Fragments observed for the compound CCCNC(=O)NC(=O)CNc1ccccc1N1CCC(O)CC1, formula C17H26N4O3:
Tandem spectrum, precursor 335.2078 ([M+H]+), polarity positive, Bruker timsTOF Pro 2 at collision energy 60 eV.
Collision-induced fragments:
abundant [>30%]:
119.061 / 133.076 / 145.077 / 173.108
less abundant [5-30%]:
118.053 / 131.061 / 132.068 / 146.084
